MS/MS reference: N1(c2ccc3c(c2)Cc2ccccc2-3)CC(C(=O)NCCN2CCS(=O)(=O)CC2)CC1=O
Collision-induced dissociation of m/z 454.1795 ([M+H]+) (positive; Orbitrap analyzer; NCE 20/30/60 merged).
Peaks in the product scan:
Intense, >30% | 194.0965
Moderate, 5-30% | 126.0549 454.1791 261.0906 162.0584 166.0779
Faint, <5% | 167.0856 98.0599 319.1443
